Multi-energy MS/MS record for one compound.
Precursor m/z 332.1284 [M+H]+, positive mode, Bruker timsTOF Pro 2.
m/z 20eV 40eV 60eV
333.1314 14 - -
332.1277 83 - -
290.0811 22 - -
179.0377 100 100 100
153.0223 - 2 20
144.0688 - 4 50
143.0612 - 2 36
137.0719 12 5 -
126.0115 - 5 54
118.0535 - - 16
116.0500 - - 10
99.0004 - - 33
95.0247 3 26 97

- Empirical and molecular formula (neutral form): C16H18ClN5O
- Which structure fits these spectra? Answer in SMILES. CC(NC(=O)c1ccnn1C(C)C)c1nc2cc(Cl)ccc2[nH]1
